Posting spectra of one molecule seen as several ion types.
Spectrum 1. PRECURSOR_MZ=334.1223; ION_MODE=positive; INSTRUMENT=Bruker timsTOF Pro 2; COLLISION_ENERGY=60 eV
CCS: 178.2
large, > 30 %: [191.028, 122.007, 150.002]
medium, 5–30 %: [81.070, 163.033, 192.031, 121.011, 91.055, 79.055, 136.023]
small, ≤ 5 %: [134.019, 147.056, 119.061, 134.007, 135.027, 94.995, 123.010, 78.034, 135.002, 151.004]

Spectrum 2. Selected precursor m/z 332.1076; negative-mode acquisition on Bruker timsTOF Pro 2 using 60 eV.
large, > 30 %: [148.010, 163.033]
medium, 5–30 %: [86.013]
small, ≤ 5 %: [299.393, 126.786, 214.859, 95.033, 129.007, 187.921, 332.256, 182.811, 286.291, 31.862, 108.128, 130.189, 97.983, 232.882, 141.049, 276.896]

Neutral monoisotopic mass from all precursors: 333.1150 from 334.1223 as [M+H]+; 333.1149 from 332.1076 as [M-H]-.
MolecularFormula:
C16H19N3O3S
Which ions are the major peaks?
from the [M+H]+ precursor, 191.028 C9H7N2OS+; 163.033 C8H7N2S+; 91.055 C7H7+; 81.070 C6H9+; 79.055 C6H7+
Report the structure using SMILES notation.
Cn1cc(C(=O)NC2CCC(C(=O)O)CC2)c(-c2cccs2)n1
